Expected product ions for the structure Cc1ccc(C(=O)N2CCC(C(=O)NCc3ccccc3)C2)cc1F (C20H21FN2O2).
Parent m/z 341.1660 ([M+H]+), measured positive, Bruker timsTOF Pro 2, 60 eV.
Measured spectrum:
[83.030]=168 / [91.055]=122 / [109.045]=999 "C7H6F+" / [137.041]=455 "C8H6FO+"
